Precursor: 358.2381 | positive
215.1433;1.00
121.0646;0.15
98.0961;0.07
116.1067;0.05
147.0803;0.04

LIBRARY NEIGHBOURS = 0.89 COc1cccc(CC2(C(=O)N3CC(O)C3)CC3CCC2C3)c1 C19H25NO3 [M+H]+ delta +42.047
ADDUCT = [M+H]+
FORMULA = C22H31NO3
SMILES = COc1cccc(CC2(C(=O)NC3CCCCC3O)CC3CCC2C3)c1
INSTRUMENT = Orbitrap ID-X
COLLISION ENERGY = 30% (normalized)
